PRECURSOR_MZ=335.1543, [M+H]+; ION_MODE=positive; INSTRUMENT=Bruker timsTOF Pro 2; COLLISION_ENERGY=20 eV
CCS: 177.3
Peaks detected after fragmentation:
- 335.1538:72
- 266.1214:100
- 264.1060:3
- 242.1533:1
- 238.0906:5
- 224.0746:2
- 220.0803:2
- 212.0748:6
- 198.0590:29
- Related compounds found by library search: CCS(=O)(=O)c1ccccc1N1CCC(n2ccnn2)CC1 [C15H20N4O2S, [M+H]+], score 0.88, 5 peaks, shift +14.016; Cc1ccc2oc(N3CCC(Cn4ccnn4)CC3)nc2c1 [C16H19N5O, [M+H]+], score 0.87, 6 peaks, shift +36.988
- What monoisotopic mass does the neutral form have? 334.1463
- Formulas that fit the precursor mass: C16H22N4O2S (+2.0 ppm), C11H17F3N8O (-2.1 ppm), C10H22ClF3N6O (-7.6 ppm), C11H20F2N8S (-8.8 ppm); 53 CHNOPSFCl formulas within 10 ppm
- Based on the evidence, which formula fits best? C16H22N4O2S
- Which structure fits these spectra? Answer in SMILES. CCS(=O)(=O)c1ccccc1N1CCC(Cn2ccnn2)CC1
